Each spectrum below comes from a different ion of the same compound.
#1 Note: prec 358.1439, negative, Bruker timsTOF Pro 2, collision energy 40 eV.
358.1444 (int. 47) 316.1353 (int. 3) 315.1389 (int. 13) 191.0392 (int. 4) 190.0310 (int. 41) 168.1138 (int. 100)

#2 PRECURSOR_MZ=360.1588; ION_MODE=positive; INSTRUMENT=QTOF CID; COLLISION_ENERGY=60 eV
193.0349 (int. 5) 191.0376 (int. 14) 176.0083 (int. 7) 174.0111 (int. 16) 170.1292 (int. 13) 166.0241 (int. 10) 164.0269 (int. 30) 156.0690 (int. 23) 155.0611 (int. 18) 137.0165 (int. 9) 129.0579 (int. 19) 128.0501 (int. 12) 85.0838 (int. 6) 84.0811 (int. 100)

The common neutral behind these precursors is 359.1512 from 358.1439 as [M-H]-, 359.1515 from 360.1588 as [M+H]+.
Formula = C18H22ClN5O
Fragments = from the [M+H]+ precursor, 191.0376 C10H8ClN2+; 174.0111 C10H5ClN+; 156.0690 C10H8N2+; 155.0611 C10H7N2+; 84.0811 C5H10N+
Smiles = O=C1NCCN1C1CCCN(Cc2c[nH]nc2-c2cccc(Cl)c2)C1
